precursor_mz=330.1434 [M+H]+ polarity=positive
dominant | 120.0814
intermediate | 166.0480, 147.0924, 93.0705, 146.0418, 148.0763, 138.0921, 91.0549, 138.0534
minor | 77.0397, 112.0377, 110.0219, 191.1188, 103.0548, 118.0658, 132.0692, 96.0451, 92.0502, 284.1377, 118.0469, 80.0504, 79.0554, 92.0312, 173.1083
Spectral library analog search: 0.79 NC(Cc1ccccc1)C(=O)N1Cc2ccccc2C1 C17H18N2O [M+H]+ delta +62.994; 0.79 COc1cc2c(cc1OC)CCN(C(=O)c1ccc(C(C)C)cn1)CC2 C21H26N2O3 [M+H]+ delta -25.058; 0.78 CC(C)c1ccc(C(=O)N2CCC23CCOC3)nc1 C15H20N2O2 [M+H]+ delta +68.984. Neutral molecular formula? C15H18F3N3O2. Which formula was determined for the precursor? C15H19F3N3O2+. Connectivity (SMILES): CC(C)c1ccc(C(=O)NC2CCN(CC(F)(F)F)C2=O)nc1. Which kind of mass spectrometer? Bruker timsTOF Pro 2. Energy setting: 40 eV. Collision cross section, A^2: 176.2.
